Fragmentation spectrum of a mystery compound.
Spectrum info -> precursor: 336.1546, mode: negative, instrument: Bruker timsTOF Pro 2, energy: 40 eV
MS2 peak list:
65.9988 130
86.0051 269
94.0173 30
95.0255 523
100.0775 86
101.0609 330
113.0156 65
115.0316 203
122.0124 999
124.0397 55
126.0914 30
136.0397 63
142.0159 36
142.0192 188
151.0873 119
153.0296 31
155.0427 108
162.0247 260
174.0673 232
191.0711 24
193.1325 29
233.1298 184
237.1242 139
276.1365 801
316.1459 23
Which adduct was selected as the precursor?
[M-H]-
What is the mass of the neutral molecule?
337.1613
Which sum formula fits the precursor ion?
C14H21F3N3O3-
Assign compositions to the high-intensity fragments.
162.0247 C5H4F2N2O2-, 95.0255 C4H3N2O-, 86.0051 C3HFNO-
What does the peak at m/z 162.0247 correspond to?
C5H4F2N2O2-
Loss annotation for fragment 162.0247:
C9H17FNO
State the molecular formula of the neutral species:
C14H22F3N3O3
Compute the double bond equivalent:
4
Which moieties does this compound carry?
amide; pyrrolidine; trifluoromethyl
Tentative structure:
CC(C)(C)C(=O)N1CCCC1C(=O)NCC(=O)NCC(F)(F)F
